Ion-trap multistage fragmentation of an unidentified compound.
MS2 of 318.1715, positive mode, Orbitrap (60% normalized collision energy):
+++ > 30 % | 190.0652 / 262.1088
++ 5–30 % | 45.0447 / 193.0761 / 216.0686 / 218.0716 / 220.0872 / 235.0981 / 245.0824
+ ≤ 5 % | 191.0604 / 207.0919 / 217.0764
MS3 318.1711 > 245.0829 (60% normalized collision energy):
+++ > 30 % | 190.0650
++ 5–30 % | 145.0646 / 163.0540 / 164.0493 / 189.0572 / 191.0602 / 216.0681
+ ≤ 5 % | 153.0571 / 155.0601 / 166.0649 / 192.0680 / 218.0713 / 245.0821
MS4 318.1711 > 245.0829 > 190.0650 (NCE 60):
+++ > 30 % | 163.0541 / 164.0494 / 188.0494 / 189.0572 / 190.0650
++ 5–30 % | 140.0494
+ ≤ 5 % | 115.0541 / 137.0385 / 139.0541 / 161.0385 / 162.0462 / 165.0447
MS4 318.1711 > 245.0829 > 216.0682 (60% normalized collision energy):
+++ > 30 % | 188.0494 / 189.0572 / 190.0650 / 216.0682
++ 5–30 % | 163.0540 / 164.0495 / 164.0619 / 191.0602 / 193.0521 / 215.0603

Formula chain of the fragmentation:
C19H20N5+ -(C4H11N)-> C15H9N4+ -(CHN3)-> C14H8N+
C19H20N5+ -(C4H11N)-> C15H9N4+ -(HN2)-> C15H8N2+
Which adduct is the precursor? [M+H]+. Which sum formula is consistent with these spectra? C19H19N5. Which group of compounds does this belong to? Benzenoids > Naphthalenes. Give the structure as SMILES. n1(C(C)(C)C)nc(-c2cccc3ccccc23)c2c(N)ncnc21.
